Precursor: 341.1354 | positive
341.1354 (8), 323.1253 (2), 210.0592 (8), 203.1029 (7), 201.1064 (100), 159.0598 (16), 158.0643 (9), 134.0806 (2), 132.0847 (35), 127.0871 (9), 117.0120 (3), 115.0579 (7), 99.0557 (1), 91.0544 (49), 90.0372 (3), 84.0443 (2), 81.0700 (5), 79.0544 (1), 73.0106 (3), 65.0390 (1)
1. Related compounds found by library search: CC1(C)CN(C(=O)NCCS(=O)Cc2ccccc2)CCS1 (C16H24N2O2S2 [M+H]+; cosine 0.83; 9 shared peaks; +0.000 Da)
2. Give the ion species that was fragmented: [M+H]+
3. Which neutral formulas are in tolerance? C16H24N2O2S2 (+0.6 ppm), C16H16N6O3 (-0.8 ppm), C21H21FOS (-4.7 ppm), C10H20F4N2O6 (+7.0 ppm); 66 CHNOPSFCl formulas within 10 ppm
4. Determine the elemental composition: C16H24N2O2S2
5. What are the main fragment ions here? 210.0592 C10H12NO2S+; 201.1064 C9H17N2OS+; 159.0598 C6H11N2OS+; 158.0643 C7H12NOS+; 132.0847 C6H14NS+; 127.0871 C6H11N2O+; 115.0579 C6H11S+; 91.0544 C7H7+
6. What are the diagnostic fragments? 91.0544 = benzyl/tropylium
7. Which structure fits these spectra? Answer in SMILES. CC1CN(C(=O)NCCS(=O)Cc2ccccc2)CC(C)S1
8. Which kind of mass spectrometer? Bruker timsTOF Pro 2
9. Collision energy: 20/40/60 eV combined
10. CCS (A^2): 180.3
